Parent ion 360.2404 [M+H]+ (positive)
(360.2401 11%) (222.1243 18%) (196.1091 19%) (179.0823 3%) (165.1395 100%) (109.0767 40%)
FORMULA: C19H29N5O2
FRAGMENTS: 222.1243 C11H16N3O2+, 196.1091 C9H14N3O2+, 165.1395 C10H17N2+, 109.0767 C6H9N2+
RDBE: 8
SMILES: Cc1nn(C(C)(C)C)cc1C(C)NC(=O)C1CCOC1c1nccn1C
INSTRUMENT: Bruker timsTOF Pro 2
COLLISION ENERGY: 20 eV
CCS: 196.0
